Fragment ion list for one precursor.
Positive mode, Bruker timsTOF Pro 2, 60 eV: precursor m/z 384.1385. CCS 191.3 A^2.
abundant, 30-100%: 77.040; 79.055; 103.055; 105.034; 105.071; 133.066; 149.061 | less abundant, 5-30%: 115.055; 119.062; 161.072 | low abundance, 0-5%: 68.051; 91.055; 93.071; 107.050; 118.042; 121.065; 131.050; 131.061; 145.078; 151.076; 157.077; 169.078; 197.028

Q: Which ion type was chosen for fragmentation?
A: [M+H]+
Q: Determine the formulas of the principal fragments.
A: 133.066 C9H9O+, 119.062 C7H7N2+, 115.055 C9H7+, 105.071 C8H9+, 105.034 C7H5O+, 103.055 C8H7+, 79.055 C6H7+, 77.040 C6H5+
Q: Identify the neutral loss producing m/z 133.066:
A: C11H13N3O2S
Q: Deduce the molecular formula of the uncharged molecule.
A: C20H21N3O3S
Q: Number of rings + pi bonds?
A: 12
Q: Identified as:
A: 1-[1-(3,4-dihydro-2H-1-benzopyran-6-sulfonyl)pyrrolidin-3-yl]-1H-indazole
Q: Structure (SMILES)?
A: O=S(=O)(c1ccc2c(c1)CCCO2)N1CCC(n2ncc3ccccc32)C1
